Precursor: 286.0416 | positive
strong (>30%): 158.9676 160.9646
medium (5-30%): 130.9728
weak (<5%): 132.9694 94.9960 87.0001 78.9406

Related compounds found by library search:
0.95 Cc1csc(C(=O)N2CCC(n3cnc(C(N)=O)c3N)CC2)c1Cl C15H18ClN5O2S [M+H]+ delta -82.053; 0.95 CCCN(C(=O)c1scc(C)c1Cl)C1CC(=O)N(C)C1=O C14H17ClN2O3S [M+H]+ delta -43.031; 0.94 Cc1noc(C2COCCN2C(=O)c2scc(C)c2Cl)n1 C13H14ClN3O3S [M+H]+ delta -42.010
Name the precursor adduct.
[M+H]+
neutral_monoisotopic_mass:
285.0339
Elemental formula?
C11H12ClN3O2S
Main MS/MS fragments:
158.9676 C6H4ClOS+; 130.9728 C5H4ClS+
What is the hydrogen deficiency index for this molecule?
7
Resolved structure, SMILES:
Cc1noc(CN(C)C(=O)c2scc(C)c2Cl)n1
Instrument:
Bruker timsTOF Pro 2
Energy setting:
40 eV
Collision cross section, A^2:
158.5
